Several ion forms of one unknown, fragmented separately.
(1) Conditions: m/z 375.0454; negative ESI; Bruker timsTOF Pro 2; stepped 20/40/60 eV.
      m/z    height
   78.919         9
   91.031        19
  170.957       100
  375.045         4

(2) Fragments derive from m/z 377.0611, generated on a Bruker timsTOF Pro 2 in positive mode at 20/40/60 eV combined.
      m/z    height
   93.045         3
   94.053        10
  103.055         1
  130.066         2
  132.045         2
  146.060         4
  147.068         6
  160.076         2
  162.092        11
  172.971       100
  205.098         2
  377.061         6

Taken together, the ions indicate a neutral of 376.0527 from 375.0454 as [M-H]-; 376.0538 from 377.0611 as [M+H]+.
1. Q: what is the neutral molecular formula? C16H17BrN4O2
2. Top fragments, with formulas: from the [M-H]- precursor, 170.957 C5H4BrN2-; 91.031 C5H3N2-; 78.919 Br-
3. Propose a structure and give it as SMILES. COc1ccc(C(NC(=O)Nc2ccncc2Br)C2CC2)cn1
